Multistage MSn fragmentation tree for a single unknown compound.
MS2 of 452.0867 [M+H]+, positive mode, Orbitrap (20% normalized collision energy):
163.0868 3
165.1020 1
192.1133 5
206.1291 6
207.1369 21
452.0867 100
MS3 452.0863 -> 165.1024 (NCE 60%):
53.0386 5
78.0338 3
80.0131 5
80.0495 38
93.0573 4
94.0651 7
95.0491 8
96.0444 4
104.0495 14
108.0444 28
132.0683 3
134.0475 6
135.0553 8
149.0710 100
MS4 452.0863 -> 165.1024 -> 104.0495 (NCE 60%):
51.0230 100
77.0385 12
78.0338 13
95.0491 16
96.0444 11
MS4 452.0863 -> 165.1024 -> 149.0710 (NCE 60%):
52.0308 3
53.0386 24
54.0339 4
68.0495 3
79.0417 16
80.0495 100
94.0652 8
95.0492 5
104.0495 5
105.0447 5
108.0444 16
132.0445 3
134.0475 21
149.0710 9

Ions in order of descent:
C20H23ClN3O3S2+ -(C11H10ClNO2S2)-> C9H13N2O+ -(C2H7NO)-> C7H6N+
C20H23ClN3O3S2+ -(C11H10ClNO2S2)-> C9H13N2O+ -(CH4)-> C8H9N2O+
Provide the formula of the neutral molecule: C20H22ClN3O3S2
How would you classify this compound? Piperazines
SMILES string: COc1ccc(NS(=O)(=O)c2sc3ccc(Cl)cc3c2C)cc1N1CCNCC1
